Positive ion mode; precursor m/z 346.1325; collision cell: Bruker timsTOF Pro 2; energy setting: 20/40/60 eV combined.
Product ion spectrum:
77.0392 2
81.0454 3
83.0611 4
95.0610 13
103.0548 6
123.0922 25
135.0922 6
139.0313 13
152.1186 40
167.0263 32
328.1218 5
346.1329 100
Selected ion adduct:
[M+H]+
Neutral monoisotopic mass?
345.1244
Formula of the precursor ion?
C18H21ClN3O2+
Label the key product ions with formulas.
167.0263 C9H8ClO+; 152.1186 C8H14N3+; 123.0922 C7H11N2+
Annotation, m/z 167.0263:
C9H8ClO+
Which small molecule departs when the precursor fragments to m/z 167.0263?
C9H13N3O
List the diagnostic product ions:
77.0392 = phenyl
Give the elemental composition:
C18H20ClN3O2
Rings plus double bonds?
10
Please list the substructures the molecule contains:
amide; benzene ring; piperidine; imidazole; aryl chloride
Structural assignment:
O=C(Cc1cc(Cl)cc2c1OCC2)N1CCCC(c2ncc[nH]2)C1
